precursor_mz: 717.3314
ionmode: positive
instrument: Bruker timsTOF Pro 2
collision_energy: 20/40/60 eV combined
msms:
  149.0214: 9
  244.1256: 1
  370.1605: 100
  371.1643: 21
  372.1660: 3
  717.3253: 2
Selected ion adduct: [2M+Na]+. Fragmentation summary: 149.0214 C6H6NaO3+. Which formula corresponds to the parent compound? C17H24F3NO3. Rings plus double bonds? 5. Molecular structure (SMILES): O=C(CC1(C(=O)O)CC1)N1CC(C2CCCCC2)CC1C(F)(F)F.
